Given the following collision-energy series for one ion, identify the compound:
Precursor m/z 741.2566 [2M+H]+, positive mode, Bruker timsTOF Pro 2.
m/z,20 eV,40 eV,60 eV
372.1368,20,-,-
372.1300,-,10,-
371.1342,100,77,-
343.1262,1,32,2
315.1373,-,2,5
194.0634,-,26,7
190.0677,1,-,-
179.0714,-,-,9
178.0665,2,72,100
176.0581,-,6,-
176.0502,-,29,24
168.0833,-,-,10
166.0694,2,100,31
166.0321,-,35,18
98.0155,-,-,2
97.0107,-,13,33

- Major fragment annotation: 371.1342 C19H20FN4OS+, 194.0634 C10H12NOS+, 166.0321 C8H8NOS+, 97.0107 C5H5S+
- Top-ranked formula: C19H19FN4OS
- SMILES: Cc1cc(F)ccc1-n1cc(C(=O)N2CCC(c3ccsc3)CC2)nn1
